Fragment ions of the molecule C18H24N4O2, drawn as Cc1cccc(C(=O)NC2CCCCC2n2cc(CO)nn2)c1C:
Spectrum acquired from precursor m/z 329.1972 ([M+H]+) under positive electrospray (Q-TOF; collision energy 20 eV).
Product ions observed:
strong (>30%): 230.1547
medium (5-30%): 150.0918 133.0652
weak (<5%): 329.1970 283.1808 255.1860 134.0969
CCS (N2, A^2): 182.5
